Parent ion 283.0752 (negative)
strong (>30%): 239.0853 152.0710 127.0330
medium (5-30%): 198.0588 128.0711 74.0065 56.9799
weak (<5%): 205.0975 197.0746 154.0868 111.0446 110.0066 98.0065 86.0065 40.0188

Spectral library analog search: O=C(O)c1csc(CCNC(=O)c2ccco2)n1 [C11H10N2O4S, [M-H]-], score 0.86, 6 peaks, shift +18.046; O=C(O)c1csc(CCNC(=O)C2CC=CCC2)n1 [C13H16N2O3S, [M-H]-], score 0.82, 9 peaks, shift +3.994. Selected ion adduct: [M-H]-. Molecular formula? C12H16N2O4S. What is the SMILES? O=C(O)c1csc(CCNC(=O)C2CCCCO2)n1. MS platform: Orbitrap ID-X. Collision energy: NCE 30%.
